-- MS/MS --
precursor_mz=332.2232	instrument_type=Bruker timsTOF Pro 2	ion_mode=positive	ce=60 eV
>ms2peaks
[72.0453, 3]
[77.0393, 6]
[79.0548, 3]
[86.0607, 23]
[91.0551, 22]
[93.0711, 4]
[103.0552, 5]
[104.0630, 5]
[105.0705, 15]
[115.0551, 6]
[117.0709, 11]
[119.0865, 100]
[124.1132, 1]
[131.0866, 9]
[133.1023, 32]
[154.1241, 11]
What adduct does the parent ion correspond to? [M+H]+. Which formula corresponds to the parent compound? C20H29NO3. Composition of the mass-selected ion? C20H30NO3+. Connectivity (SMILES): Cc1cc(C)cc(CCC(=O)N2CCOCC2C2CCCC2O)c1.
